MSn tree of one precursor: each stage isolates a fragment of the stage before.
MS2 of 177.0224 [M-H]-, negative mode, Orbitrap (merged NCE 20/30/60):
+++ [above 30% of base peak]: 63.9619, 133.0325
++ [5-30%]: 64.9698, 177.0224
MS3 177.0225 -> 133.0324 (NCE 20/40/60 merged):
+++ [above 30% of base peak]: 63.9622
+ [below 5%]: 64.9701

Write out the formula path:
C6H9O4S- -(CO2)-> C5H9O2S-
Q: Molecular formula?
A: C6H10O4S
Q: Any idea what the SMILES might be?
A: O=C(O)C1CCCS(=O)(=O)C1
